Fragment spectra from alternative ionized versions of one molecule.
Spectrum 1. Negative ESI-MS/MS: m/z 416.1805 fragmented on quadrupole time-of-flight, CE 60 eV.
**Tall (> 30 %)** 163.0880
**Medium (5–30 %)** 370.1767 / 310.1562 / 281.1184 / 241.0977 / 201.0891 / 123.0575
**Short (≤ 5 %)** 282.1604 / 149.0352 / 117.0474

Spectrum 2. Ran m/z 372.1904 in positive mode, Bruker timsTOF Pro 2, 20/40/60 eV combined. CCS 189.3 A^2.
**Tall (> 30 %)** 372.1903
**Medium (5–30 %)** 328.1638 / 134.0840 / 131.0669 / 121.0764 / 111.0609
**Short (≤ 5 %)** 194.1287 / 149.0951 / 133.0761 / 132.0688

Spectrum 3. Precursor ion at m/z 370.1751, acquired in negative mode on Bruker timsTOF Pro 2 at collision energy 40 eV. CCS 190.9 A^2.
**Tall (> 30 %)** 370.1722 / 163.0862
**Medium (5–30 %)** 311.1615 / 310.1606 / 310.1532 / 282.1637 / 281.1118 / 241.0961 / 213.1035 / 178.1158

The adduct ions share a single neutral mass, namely 371.1823 from 416.1805 as [M+HCOO]-; 371.1831 from 372.1904 as [M+H]+; 371.1824 from 370.1751 as [M-H]-.
FORMULA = C18H24F3N3O2
FRAGMENTS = from the [M-H]- precursor, 310.1532 C16H19F3N3-; 241.0961 C12H12F3N2-; 213.1035 C13H13N2O-; 163.0862 C9H11N2O-
SMILES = O=C(NCc1ccnc(N2CCOCC2)c1)C1CCCC(C(F)(F)F)C1
